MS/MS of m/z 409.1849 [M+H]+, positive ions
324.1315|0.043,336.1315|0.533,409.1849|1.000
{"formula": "C20H23F3N4O2", "fragments": "336.1315 C17H17F3N3O+; 324.1315 C16H17F3N3O+", "smiles": "C(F)(F)(F)c1ccccc1C(=O)N1CCc2nc(CNC(=O)CC)n(CC)c2C1", "instrument": "Orbitrap ID-X", "collision_energy": "NCE 20"}
